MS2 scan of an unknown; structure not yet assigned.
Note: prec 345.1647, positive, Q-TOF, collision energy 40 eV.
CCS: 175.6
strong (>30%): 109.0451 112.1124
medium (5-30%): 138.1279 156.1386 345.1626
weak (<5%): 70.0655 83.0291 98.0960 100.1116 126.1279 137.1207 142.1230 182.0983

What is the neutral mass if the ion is [M+H]+? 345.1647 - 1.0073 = 344.1574 Da.
Mass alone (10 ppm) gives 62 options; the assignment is C16H25FN2O3S, error +1.3 ppm, RDBE 5.
The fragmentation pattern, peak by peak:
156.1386 C9H18NO+, loss of C7H8FNO2S
142.1230 C8H16NO+, loss of C8H10FNO2S
138.1279 C9H16N+, loss of C7H10FNO3S
112.1124 C7H14N+, loss of C9H12FNO3S
109.0451 C7H6F+, loss of C9H20N2O3S; fluorobenzyl
Each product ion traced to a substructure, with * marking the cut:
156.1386 *CC(O)CN1CCC(C)CC1
142.1230 *C(O)CN1CCC(C)CC1
138.1279 *CC(*)CN1CCC(C)CC1
112.1124 *CN1CCC(C)CC1
The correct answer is 1-(2-fluorophenyl)-N-[2-hydroxy-3-(4-methylpiperidin-1-yl)propyl]methanesulfonamide, C16H25FN2O3S, SMILES CC1CCN(CC(O)CNS(=O)(=O)Cc2ccccc2F)CC1.
